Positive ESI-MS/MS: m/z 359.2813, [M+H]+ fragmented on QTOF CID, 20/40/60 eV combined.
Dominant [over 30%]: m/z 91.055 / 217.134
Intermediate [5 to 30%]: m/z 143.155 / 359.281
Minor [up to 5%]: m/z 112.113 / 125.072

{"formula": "C21H34N4O", "name": "3-[(1-benzylpyrrolidin-2-yl)methyl]-1-(1,2-dimethylpiperidin-4-yl)-1-methylurea", "smiles": "CC1CC(N(C)C(=O)NCC2CCCN2Cc2ccccc2)CCN1C"}
